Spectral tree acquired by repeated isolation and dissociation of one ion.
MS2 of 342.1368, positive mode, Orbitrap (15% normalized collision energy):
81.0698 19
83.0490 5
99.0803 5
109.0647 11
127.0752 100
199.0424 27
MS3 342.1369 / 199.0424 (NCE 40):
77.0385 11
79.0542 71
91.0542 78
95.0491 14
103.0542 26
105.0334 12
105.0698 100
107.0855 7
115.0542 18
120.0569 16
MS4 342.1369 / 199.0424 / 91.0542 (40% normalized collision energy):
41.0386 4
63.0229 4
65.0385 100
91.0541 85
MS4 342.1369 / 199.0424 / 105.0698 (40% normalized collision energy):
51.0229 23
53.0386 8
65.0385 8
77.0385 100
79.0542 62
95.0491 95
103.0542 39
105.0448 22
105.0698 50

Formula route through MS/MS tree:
C16H24NO5S+, minus C7H13NO2 gives C9H11O3S+, minus C2H4O3S gives C7H7+
C16H24NO5S+, minus C7H13NO2 gives C9H11O3S+, minus CH2O3S gives C8H9+
Which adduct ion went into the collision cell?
[M+H]+
Based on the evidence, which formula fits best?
C16H23NO5S
Predicted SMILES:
COc1ccc(S(=O)(=O)NC(=O)C2CCCOCC2)c(C)c1C
